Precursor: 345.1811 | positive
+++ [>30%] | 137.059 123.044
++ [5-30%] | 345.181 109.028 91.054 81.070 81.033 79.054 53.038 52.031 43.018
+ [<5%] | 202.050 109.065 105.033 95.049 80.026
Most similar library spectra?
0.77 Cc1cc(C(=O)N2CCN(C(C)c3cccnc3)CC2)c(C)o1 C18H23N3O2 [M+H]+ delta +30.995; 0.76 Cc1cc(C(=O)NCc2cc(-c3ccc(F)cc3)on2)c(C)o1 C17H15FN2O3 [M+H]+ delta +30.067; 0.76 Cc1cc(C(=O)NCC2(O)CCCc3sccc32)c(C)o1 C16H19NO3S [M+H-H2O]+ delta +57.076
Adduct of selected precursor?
[M+H]+
Candidate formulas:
C19H24N2O4 (+0.6 ppm), C19H30ClFS (-0.7 ppm), C9H22F2N8O4 (+1.8 ppm), C22H23F3 (-4.0 ppm), C20H25FN2S (+4.6 ppm); 26 CHNOPSFCl formulas within 5 ppm
What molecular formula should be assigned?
C19H24N2O4
Which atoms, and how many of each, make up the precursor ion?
C19H25N2O4+
What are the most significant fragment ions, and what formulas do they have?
137.059 C8H9O2+; 123.044 C7H7O2+; 81.070 C6H9+; 81.033 C5H5O+; 53.038 C4H5+
Precursor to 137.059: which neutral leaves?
C11H16N2O2
Canonical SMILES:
CCCc1occc1C(=O)N1CCN(C(=O)c2cc(C)oc2C)CC1
Instrument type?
Orbitrap ID-X, MSn scans merged into one pseudo-MS2
Collision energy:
stepped or merged NCE 15/20/30/40/60
